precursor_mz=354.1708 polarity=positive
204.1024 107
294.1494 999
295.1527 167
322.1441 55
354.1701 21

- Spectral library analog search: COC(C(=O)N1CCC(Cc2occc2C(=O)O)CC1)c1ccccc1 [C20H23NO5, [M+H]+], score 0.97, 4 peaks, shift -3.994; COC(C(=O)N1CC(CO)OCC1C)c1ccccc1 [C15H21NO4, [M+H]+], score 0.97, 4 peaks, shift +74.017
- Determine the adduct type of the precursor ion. [M+H]+
- Which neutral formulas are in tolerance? C21H23NO4 (+2.3 ppm), C19H28FNS2 (-3.4 ppm), C19H22F3NO2 (+9.2 ppm); 50 CHNOPSFCl formulas within 10 ppm
- Provide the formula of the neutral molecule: C21H23NO4
- Fragment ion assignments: 322.1441 C20H20NO3+, 294.1494 C19H20NO2+, 204.1024 C12H14NO2+
- What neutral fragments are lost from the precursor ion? CH4O (methanol) to 322.1441
- Canonical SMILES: C1CN(C(=O)C(OC)c2ccccc2)CCC1(C(=O)O)c1ccccc1
- Instrument: Bruker timsTOF Pro 2
- Energy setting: 20 eV
- Collision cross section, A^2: 180.4
